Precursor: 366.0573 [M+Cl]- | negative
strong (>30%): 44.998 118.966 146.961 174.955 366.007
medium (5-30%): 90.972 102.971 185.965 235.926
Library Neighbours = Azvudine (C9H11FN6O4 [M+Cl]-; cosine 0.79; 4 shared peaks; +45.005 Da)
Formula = C17H17NO4S
Fragments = 44.998 CHO2-
Rdbe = 10
Smiles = CCC(=O)Nc1cc(C(=O)OCC(=O)c2cccs2)ccc1C
Instrument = Orbitrap ID-X, MSn scans merged into one pseudo-MS2
Collision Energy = NCE 15/20/40/60 merged
